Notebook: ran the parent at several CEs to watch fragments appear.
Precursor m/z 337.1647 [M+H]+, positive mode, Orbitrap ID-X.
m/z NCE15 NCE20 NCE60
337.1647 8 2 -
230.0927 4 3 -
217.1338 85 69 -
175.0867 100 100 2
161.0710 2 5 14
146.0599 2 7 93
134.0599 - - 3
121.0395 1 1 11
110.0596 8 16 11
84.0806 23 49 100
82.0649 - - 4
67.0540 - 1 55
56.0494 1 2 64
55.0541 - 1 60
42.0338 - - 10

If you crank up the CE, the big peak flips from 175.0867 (C10H11N2O+) to 84.0806 (C5H10N+).
1. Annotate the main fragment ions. 217.1338 C13H17N2O+; 175.0867 C10H11N2O+; 161.0710 C9H9N2O+; 146.0599 C9H8NO+; 121.0395 C6H5N2O+; 110.0596 C6H8NO+; 84.0806 C5H10N+; 67.0540 C5H7+
2. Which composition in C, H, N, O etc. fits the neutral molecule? C19H20N4O2
3. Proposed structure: Cc1cccc(NC(=O)N2CCC(Oc3ncccc3C#N)CC2)c1
